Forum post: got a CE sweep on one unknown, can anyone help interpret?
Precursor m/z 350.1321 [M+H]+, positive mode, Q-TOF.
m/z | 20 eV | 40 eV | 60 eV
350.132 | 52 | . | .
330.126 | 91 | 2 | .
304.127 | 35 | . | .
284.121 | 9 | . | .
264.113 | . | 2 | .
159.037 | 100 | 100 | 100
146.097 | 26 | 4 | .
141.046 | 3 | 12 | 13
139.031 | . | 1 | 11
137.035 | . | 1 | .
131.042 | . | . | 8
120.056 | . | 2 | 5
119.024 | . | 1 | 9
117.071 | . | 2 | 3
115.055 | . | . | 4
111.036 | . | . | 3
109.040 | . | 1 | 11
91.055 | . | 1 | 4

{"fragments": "330.126 C17H17FN3O3+; 304.127 C16H16F2N3O+; 159.037 C6H5F2N2O+; 146.097 C10H12N+; 141.046 C6H6FN2O+; 139.031 C6H4FN2O+", "formula": "C17H17F2N3O3", "smiles": "Cn1ncc(C(=O)N2CCC(C(=O)O)(c3ccccc3)C2)c1C(F)F"}
